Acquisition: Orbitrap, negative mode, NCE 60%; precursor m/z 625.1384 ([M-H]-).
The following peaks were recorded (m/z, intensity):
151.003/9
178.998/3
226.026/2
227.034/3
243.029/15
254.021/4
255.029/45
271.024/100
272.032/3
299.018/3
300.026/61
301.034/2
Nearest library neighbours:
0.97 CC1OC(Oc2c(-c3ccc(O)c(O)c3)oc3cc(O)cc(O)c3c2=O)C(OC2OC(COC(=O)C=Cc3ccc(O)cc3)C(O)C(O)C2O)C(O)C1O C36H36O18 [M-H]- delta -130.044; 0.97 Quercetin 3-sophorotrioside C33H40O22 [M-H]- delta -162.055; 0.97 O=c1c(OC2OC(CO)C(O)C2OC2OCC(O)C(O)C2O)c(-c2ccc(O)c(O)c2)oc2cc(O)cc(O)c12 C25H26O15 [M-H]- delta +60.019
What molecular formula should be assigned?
C27H30O17
What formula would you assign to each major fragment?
300.026 C15H8O7-; 271.024 C14H7O6-; 255.029 C14H7O5-; 254.021 C14H6O5-; 151.003 C7H3O4-
Identify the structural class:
Flavonoid glycosides
Proposed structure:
O=c1c(OC2OC(CO)C(O)C(O)C2OC2OC(CO)C(O)C(O)C2O)c(-c2ccc(O)c(O)c2)oc2cc(O)cc(O)c12
Chemical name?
Baimaside
Detected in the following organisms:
Equisetum arvense, Warburgia stuhlmannii, Thevetia peruviana, Ranunculus peltatus, among others
